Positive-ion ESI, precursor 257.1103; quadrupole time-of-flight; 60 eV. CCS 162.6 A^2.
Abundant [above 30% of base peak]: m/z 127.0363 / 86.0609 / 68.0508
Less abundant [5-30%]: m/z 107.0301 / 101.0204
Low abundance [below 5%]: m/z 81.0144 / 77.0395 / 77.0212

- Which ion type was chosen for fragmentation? [M+H]+
- What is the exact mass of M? 256.1023
- What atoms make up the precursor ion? C12H15F2N2O2+
- Interpreted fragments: 127.0363 C7H5F2+; 86.0609 C4H8NO+; 68.0508 C4H6N+
- Peak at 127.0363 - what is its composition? C7H5F2+
- Loss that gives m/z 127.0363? C5H10N2O2
- MolecularFormula: C12H14F2N2O2
- What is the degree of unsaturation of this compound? 6
- Which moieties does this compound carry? amide, alcohol, secondary amine, benzene ring, pyrrolidine, aryl fluoride
- Name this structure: N-[(3,5-difluorophenyl)methyl]-4-hydroxypyrrolidine-2-carboxamide
- Structure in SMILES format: O=C(NCc1cc(F)cc(F)c1)C1CC(O)CN1
